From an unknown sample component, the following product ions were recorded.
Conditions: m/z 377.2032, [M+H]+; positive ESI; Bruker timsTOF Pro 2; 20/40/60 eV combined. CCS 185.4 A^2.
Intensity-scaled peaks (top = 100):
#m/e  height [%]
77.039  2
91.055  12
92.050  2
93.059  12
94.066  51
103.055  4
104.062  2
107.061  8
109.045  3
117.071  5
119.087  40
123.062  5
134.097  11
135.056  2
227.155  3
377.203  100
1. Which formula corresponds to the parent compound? C24H25FN2O
2. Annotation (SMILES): CCc1ccc(CN(Cc2cccnc2)C(=O)CCc2ccccc2F)cc1
